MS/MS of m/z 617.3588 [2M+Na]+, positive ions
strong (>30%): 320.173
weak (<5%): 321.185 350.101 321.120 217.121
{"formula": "C18H23N3O", "fragments": "320.173 C18H23N3NaO+", "instrument": "Bruker timsTOF Pro 2", "collision_energy": "20 eV", "ccs": "242.0"}
